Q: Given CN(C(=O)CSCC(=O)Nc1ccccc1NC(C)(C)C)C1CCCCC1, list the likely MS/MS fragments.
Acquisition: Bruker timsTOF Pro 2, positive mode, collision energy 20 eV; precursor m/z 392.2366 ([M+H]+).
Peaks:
Product m/z	abundance	annotation
114.128	5	C7H16N+
205.043	7	C10H9N2OS+
228.106	5	C11H18NO2S+
318.164	100	C17H24N3OS+
320.162	7
336.174	25	C17H26N3O2S+
338.172	2
392.237	36	C21H34N3O2S+
